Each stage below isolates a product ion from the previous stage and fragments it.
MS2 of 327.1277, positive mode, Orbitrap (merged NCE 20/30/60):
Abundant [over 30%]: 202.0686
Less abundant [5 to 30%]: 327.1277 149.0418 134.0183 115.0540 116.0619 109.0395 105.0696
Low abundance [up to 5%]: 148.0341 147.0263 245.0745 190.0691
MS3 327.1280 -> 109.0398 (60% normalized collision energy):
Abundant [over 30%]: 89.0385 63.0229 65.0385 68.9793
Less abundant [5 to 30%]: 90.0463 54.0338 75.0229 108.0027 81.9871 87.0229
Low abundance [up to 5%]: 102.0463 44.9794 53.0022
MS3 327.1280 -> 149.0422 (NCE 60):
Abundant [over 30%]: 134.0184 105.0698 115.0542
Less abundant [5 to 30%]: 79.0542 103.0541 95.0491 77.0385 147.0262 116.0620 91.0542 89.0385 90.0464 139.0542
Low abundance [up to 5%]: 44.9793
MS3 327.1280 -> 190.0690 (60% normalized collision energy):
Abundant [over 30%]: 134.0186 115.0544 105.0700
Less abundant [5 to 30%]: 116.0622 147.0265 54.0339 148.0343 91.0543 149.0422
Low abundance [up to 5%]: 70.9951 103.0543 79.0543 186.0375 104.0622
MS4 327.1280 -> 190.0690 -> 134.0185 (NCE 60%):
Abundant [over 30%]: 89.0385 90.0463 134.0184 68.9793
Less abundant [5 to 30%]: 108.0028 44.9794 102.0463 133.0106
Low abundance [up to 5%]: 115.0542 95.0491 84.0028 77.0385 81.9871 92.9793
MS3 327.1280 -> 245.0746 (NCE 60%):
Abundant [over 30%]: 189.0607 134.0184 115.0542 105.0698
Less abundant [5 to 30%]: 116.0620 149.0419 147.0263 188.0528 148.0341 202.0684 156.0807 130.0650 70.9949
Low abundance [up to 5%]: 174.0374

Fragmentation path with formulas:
C17H19N4OS+ -(C12H14N2S)-> C5H5N2O+
C17H19N4OS+ -(C6H7N3O)-> C11H12NS+
C17H19N4OS+ -(C4H6N2)-> C13H13N2OS+
Q: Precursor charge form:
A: [M+H]+
Q: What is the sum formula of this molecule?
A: C17H18N4OS
Q: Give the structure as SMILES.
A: Cc1sc(CCNC(=O)c2ccnn2C)nc1-c1ccccc1
